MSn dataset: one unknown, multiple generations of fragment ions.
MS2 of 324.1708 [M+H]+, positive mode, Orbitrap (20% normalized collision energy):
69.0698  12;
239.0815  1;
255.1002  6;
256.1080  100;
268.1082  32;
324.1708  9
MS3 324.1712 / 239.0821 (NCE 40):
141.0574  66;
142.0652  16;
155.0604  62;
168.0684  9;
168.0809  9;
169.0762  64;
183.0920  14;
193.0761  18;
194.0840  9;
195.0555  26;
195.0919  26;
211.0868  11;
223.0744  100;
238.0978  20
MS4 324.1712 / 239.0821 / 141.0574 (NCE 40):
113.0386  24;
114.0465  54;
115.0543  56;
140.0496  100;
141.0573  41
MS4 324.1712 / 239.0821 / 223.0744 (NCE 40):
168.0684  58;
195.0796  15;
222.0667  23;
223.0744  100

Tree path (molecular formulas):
C19H22N3O2+, minus C5H11N gives C14H11N2O2+, minus C4H4NO2 gives C10H7N+
Q: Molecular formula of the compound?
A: C19H21N3O2
Q: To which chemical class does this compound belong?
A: Carboxylic acids and derivatives / Amino acids, peptides, and analogues
Q: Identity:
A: neoechinulin A
Q: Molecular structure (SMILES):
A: C=CC(C)(C)c1[nH]c2ccccc2c1C=C1NC(=O)C(C)NC1=O
